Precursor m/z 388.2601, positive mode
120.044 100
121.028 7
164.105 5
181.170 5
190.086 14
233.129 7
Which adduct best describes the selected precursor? [M+H]+. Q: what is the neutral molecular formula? C22H33N3O3. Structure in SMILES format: CC(C)C(=O)Nc1ccc(C(=O)NCCNC(=O)CCC2CCCCC2)cc1. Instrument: Orbitrap ID-X. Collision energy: 60% (normalized).
